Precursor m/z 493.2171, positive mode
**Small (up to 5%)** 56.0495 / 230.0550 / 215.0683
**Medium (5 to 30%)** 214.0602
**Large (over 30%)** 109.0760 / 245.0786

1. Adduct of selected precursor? [M+H]+
2. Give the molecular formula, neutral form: C23H27F3N6O3
3. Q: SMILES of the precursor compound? COc1ccc(C2CC(C(F)(F)F)n3ncc(C(=O)N(C)Cc4cnn(C)c4C)c3N2)cc1OC
4. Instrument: Orbitrap ID-X
5. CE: NCE 60%
